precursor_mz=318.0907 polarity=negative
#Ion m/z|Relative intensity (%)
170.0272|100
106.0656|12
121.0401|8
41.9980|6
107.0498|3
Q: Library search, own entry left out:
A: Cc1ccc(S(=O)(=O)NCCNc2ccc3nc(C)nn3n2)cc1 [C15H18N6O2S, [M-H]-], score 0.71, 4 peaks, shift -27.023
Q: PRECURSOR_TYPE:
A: [M-H]-
Q: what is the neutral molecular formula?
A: C15H17N3O3S
Q: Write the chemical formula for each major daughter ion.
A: 170.0272 C7H8NO2S-, 121.0401 C6H5N2O-, 41.9980 CNO-
Q: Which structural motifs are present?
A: amide; sulfonamide; benzene ring; pyridine
Q: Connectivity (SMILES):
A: Cc1ccc(S(=O)(=O)NCCNC(=O)c2ccccn2)cc1
Q: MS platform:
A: Orbitrap ID-X
Q: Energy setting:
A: NCE 45%
